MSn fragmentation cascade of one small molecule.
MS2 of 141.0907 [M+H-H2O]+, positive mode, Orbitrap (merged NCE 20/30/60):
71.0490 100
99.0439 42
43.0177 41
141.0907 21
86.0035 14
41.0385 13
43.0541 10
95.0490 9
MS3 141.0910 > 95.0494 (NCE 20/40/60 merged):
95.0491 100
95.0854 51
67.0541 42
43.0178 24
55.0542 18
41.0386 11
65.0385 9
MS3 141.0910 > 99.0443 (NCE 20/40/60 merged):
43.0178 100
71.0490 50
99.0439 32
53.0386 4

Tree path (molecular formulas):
C8H13O2+ -(C2H6O)-> C6H7O+
C8H13O2+ -(C3H6)-> C5H7O2+
Question: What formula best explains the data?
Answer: C8H14O3
Question: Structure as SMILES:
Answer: C(C1CCCO1)C(C)C(=O)O
